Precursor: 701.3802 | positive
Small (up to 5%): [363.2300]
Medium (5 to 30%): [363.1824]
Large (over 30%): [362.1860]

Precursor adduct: [2M+Na]+. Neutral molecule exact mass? 339.1947. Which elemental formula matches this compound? C20H25N3O2. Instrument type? Bruker timsTOF Pro 2. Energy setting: 60 eV. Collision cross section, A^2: 265.2.
